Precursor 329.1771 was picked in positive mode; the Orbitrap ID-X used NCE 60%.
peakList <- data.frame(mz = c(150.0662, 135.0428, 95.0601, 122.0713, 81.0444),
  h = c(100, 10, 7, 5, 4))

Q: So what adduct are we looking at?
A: [M+H]+
Q: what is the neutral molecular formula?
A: C18H21FN4O
Q: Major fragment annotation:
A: 150.0662 C7H8N3O+, 135.0428 C6H5N3O+, 122.0713 C6H8N3+, 95.0601 C5H7N2+, 81.0444 C4H5N2+
Q: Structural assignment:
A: CCc1ncc(NC(=O)N2CCC(Cc3ccc(F)cc3)C2)cn1
